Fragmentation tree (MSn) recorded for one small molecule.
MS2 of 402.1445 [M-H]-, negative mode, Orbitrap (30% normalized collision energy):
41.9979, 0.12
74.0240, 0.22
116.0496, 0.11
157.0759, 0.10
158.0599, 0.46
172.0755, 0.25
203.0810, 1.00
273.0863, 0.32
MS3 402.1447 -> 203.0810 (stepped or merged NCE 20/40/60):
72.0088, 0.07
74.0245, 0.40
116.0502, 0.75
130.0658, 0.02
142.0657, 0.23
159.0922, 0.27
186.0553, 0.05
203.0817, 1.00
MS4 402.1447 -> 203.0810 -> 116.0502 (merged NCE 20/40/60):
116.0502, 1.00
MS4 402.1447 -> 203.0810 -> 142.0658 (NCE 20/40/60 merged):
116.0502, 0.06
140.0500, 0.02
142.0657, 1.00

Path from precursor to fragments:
C23H20N3O4- -(C12H9NO2)-> C11H11N2O2- -(C3H5NO2)-> C8H6N-
C23H20N3O4- -(C12H9NO2)-> C11H11N2O2- -(CH3NO2)-> C10H8N-
1. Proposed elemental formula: C23H21N3O4
2. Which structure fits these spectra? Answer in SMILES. Cc1cc(=O)n(CC(=O)NC(Cc2c[nH]c3ccccc23)C(=O)O)c2ccccc12
